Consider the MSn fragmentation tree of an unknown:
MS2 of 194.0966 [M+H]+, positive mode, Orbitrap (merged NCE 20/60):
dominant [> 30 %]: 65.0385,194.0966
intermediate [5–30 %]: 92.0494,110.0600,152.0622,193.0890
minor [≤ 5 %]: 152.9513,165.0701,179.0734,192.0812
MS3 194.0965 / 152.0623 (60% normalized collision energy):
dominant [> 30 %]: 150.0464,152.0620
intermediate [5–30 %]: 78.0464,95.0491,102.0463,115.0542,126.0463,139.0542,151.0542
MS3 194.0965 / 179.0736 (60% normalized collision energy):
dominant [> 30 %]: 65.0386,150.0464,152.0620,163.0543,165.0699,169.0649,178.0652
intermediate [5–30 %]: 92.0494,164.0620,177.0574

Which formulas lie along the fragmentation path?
C14H12N+, minus C2H4N gives C12H8+
C14H12N+, minus CH3 gives C13H9N+
1. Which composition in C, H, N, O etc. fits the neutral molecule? C14H11N
2. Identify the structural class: Methylpyridines
3. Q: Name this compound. MPEP
4. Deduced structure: Cc1cccc(C#Cc2ccccc2)n1
